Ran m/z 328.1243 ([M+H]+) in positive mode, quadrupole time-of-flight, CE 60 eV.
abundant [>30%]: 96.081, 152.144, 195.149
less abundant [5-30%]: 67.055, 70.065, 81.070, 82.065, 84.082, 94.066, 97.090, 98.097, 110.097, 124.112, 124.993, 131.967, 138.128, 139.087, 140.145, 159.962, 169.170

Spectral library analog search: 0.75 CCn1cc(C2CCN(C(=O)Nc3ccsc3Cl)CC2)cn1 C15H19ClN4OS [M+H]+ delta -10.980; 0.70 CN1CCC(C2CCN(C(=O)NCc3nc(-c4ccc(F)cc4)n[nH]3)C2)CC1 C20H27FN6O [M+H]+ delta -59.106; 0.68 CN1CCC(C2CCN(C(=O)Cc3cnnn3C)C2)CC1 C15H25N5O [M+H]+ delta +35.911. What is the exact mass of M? 327.1172. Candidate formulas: C15H22ClN3OS (-0.6 ppm), C12H20ClF2N3O3 (+2.7 ppm), C9H18FN5O7 (-6.1 ppm), C11H22ClN3O6 (-8.2 ppm), C15H21NO5S (+9.1 ppm); 50 CHNOPSFCl formulas within 10 ppm. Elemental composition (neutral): C15H22ClN3OS. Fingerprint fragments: 84.082 = tetrahydropyridinium (piperidine type), 70.065 = pyrrolinium (proline/pyrrolidine immonium). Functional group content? tertiary amine, urea, piperidine, pyrrolidine, thiophene, aryl chloride. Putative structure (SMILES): CN1CCC(C2CCN(C(=O)Nc3ccsc3Cl)C2)CC1.
